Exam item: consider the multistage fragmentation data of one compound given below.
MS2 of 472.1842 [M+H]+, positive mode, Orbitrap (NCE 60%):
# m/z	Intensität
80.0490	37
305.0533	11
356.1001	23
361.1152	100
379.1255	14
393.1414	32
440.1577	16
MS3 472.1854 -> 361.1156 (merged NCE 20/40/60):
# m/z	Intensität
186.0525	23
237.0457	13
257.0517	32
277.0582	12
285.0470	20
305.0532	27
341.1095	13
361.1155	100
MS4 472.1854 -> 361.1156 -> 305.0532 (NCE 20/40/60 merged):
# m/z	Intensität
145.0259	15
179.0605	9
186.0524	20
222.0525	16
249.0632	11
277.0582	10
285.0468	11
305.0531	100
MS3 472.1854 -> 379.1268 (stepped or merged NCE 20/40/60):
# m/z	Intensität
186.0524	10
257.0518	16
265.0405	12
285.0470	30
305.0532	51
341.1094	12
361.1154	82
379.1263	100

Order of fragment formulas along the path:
C25H25F3N3O3+ -(C6H9NO)-> C19H16F3N2O2+ -(C4H8)-> C15H8F3N2O2+
C25H25F3N3O3+ -(C6H7N)-> C19H18F3N2O3+
Q: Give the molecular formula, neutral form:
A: C25H24F3N3O3
Q: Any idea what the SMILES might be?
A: C(F)(F)(F)c1cccc(N2C(N)=C(C(=O)OC)C(c3cccnc3)C3=C2CC(C)(C)CC3=O)c1
